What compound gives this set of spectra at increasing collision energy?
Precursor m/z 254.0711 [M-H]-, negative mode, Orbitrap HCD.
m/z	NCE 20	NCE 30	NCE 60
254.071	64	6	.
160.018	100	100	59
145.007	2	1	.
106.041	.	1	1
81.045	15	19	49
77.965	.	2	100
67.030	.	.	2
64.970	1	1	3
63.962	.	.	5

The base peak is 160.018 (C4H6N3O2S-) when the collision energy is low and 77.965 (NO2S-) when it is high.
FRAGMENTS	160.018 C4H6N3O2S-, 81.045 C4H5N2-, 77.965 NO2S-
FORMULA	C9H13N5O2S
SMILES	Cc1[nH]ncc1CNS(=O)(=O)c1cn(C)cn1
